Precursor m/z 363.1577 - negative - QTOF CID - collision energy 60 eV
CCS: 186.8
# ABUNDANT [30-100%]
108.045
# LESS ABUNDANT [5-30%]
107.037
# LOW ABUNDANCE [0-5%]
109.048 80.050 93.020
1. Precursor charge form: [M-H]-
2. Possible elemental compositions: C12H25F4N4O2P (-0.4 ppm), C19H20N6O2 (+0.6 ppm), C17H33O2PS2 (-2.7 ppm); 75 CHNOPSFCl formulas within 10 ppm
3. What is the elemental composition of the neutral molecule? C19H20N6O2
4. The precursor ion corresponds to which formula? C19H19N6O2-
5. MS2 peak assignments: 108.045 C6H6NO-; 107.037 C4H3N4-
6. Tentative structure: Cc1ccc(OCc2cccc(C(=O)N3CCCC3c3nnn[nH]3)c2)cn1
